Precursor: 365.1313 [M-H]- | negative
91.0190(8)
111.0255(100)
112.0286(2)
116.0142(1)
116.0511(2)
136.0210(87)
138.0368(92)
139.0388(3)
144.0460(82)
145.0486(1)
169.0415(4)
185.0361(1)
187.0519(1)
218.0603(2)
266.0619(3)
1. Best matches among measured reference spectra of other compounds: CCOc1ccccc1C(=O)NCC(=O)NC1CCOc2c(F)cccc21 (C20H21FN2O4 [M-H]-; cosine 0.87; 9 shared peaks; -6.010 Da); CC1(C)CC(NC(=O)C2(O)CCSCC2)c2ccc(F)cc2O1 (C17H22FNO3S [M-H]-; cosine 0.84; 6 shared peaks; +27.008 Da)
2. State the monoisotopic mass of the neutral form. 366.1380
3. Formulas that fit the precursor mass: C15H27ClN2O4S (+1.6 ppm), C21H19FN2O3 (+1.7 ppm), C15H28Cl2N4S (-7.1 ppm); 97 CHNOPSFCl formulas within 10 ppm
4. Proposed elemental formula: C21H19FN2O3
5. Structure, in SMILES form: CC1(C)CC(NC(=O)c2c[nH]c(=O)c3ccccc23)c2ccc(F)cc2O1
6. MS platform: Bruker timsTOF Pro 2
7. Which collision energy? 60 eV
8. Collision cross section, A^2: 195.6
